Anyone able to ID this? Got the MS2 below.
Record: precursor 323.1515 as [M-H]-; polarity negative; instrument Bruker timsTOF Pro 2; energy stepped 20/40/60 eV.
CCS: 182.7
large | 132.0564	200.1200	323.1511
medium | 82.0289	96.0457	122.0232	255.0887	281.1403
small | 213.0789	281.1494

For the [M-H]- case the neutral comes to 323.1515 + 1.0073 = 324.1588 Da.
Within 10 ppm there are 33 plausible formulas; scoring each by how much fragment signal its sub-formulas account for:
C18H20N4O2 +0.5 ppm, 99%
C13H21ClN8 +3.1 ppm, 99%
C11H17FN10O +5.2 ppm, 100%
C16H19F3N4 +8.0 ppm, 99%
C14H16N10 +8.7 ppm, 99%
C18H20N4O2 and C11H17FN10O tie on the fragments. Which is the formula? C18H20N4O2 (+0.5 ppm, RDBE 11).
Which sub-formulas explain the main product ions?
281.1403 C16H17N4O-, loss of C2H2O
200.1200 C12H14N3-, loss of C6H5NO2
132.0564 C7H6N3-, loss of C11H13NO2
96.0457 C5H6NO-, loss of C13H13N3O
82.0289 C4H4NO-, loss of C14H15N3O
Interpreted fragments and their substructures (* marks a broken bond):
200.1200 *Nc1nc2ccccc2n1C1CCCC1
132.0564 *Nc1nc2ccccc2n1*
96.0457 *Cc1cc(C)on1
82.0289 *c1cc(C)on1
The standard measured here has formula C18H20N4O2 and structure Cc1cc(CC(=O)Nc2nc3ccccc3n2C2CCCC2)no1.
